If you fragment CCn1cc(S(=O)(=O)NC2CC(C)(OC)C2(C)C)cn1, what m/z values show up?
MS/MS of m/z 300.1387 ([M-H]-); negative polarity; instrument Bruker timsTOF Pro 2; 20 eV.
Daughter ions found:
- 30-100%: 159.0237, 268.1129 [C12H18N3O2S-], 300.1395 [C13H22N3O3S-]
- 5-30%: 95.0622 [C5H7N2-], 150.0138, 158.0150 [C5H6N2O2S-], 174.0353, 185.0266, 200.0500 [C7H10N3O2S-], 228.0816 [C9H14N3O2S-]
